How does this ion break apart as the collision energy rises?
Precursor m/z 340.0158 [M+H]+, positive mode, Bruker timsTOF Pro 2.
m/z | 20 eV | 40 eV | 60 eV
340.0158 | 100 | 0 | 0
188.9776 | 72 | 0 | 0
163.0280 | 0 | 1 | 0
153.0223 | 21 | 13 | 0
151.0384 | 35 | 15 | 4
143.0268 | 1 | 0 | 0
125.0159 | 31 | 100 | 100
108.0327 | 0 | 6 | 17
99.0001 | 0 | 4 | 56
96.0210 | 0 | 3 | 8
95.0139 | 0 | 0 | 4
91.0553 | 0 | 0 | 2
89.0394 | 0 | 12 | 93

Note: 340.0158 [C13H11ClN3O4S+] is the top peak at low CE, replaced by 125.0159 [C7H6Cl+] once the energy is high.
formula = C13H10ClN3O4S
name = 2-chloro-N-[5-(furan-2-yl)-1,3,4-oxadiazol-2-yl]-5-methylbenzene-1-sulfonamide
smiles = Cc1ccc(Cl)c(S(=O)(=O)Nc2nnc(-c3ccco3)o2)c1
